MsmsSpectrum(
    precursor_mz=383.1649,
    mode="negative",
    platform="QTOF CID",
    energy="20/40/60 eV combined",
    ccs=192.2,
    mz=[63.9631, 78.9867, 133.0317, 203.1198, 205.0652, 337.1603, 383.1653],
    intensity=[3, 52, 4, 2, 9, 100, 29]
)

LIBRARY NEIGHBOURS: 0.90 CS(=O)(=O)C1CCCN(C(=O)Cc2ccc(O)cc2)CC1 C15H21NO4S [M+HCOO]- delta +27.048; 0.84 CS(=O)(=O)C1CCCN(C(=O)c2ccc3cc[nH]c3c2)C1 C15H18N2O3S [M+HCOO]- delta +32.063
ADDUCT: [M+HCOO]-
FORMULA: C17H26N2O3S
NEUTRAL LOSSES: CH2O2 (formic acid from the adduct) to 337.1603
SMILES: CC(NC(=O)NCC1(S(C)(=O)=O)CCC1)C(C)c1ccccc1
